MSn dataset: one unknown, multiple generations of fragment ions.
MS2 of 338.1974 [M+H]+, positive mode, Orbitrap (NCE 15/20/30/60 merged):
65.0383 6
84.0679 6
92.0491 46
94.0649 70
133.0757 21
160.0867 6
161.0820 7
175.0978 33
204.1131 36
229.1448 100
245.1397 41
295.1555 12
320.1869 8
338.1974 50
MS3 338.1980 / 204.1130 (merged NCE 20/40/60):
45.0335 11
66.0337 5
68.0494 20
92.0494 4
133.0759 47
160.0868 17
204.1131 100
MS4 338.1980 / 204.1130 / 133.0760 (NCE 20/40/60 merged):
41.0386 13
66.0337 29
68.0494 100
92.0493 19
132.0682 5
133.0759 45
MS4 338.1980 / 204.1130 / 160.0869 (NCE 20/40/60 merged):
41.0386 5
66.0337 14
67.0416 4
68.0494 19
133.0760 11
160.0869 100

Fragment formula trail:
C19H24N5O+, minus C8H10N2 gives C11H14N3O+, minus C3H5NO gives C8H9N2+
C19H24N5O+, minus C8H10N2 gives C11H14N3O+, minus C2H4O gives C9H10N3+
Elemental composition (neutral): C19H23N5O
Which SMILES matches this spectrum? Cc1cc(C(=O)N2CCN(Cc3cccnc3)CC2)nc(C2CC2)n1
